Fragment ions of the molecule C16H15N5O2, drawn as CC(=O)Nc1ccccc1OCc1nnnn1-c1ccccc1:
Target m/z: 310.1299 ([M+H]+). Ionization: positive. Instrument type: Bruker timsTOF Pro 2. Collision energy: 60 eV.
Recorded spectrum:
77.039, 100 "C6H5+"
80.050, 30 "C5H6N+"
92.050, 48 "C6H6N+"
93.057, 15 "C6H7N+"
94.066, 53 "C6H8N+"
95.050, 13 "C6H7O+"
104.050, 11 "C7H6N+"
109.053, 62
117.058, 8 "C8H7N+"
122.061, 28 "C7H8NO+"
131.061, 32
159.067, 34 "C8H7N4+"
CCS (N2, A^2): 167.8
